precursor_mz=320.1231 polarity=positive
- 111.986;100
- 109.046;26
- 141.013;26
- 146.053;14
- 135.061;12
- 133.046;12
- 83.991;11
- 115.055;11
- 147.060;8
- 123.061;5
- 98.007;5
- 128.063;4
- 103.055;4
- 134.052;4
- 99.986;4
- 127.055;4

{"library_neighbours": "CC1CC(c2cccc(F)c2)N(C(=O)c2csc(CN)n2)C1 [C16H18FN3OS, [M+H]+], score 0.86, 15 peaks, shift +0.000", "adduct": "[M+H]+", "candidate_formulas": "C16H18FN3OS (+1.1 ppm), C14H23FNO2PS (-4.0 ppm), C11H18F5N3S (+5.2 ppm); 48 CHNOPSFCl formulas within 10 ppm", "formula": "C16H18FN3OS", "diagnostic_ions": "109.046 = fluorobenzyl", "smiles": "CC1CCN(C(=O)c2csc(CN)n2)C1c1cccc(F)c1", "instrument": "Bruker timsTOF Pro 2", "collision_energy": "60 eV", "ccs": "172.5"}
